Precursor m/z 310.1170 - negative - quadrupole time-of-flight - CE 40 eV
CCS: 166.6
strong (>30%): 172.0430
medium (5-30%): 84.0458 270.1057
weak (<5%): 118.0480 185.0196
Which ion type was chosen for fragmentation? [M-H]-
Formula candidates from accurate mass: C15H16F3N3O (-0.9 ppm), C12H17N5O5 (+4.2 ppm), C13H24ClFNO2P (+8.2 ppm); 37 CHNOPSFCl formulas within 10 ppm
Provide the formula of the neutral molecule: C15H16F3N3O
Peak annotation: 270.1057 C15H13FN3O-; 172.0430 C10H5FN2-; 84.0458 C4H6NO-
Please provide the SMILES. N#Cc1ccc(C(F)(F)F)c(NCCCN2CCCC2=O)c1
